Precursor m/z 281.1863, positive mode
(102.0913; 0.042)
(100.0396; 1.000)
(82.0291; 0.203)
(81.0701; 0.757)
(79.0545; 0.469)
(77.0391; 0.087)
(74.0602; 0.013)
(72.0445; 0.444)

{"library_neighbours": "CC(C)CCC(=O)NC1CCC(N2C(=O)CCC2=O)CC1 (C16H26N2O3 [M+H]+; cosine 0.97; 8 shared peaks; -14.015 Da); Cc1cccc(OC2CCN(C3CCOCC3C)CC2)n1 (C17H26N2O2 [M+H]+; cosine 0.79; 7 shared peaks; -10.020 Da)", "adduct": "[M+H]+", "neutral_mass": "280.1787", "candidate_formulas": "C15H24N2O3 (+1.2 ppm), C12H25FN2O4 (-2.9 ppm), C9H25N6O2P (+4.9 ppm), C13H21FN6 (-7.7 ppm), C15H24F4 (-8.5 ppm); 13 CHNOPSFCl formulas within 10 ppm", "formula": "C15H24N2O3", "smiles": "CCCCC(=O)NC1CCC(N2C(=O)CCC2=O)CC1", "instrument": "Bruker timsTOF Pro 2", "collision_energy": "60 eV", "ccs": "169.0"}
